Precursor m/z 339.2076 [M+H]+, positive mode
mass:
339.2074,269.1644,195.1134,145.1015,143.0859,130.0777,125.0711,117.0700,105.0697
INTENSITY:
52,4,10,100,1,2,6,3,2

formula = C21H26N2O2
fragments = 195.1134 C10H15N2O2+, 145.1015 C11H13+, 125.0711 C6H9N2O+
rdbe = 10
smiles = Cc1ccccc1C1CC(NCc2ccnc(OC3CCOC3)c2)C1
name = 3-(2-methylphenyl)-N-{[2-(oxolan-3-yloxy)pyridin-4-yl]methyl}cyclobutan-1-amine
instrument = Bruker timsTOF Pro 2
collision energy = 20 eV
ccs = 187.2
